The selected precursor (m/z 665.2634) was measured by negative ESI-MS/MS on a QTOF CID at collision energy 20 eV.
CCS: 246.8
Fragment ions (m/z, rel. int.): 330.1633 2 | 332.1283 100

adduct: [2M-H]-
neutral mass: 333.1352
formula: C16H19F4NO2
